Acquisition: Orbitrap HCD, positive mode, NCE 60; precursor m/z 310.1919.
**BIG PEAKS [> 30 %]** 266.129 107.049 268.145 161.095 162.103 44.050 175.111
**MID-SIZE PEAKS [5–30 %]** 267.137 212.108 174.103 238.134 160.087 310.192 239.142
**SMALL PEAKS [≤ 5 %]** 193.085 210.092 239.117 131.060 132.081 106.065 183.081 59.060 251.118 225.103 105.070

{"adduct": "[M+H]+", "neutral_mass": "309.1841", "precursor_ion": "C19H24N3O+", "formula": "C19H23N3O", "rdbe": "10", "smiles": "C1CN=C(Nc2ccc(Cc3ccc(OC(C)C)cc3)cc2)N1"}
